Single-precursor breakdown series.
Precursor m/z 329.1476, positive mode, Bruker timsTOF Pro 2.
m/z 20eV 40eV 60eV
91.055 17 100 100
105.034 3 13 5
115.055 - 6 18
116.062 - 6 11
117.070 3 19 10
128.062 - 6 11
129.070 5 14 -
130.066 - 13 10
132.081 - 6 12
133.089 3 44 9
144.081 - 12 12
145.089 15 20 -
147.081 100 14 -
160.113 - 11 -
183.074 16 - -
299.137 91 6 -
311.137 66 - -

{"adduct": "[M+H]+", "fragments": "311.137 C16H18F3N2O+, 299.137 C15H18F3N2O+, 183.074 C6H10F3N2O+, 160.113 C11H14N+, 147.081 C10H11O+, 145.089 C10H11N+, 144.081 C10H10N+, 133.089 C9H11N+", "formula": "C16H19F3N2O2", "smiles": "O=C1C(NC2CCOC2c2ccccc2)CCN1CC(F)(F)F"}
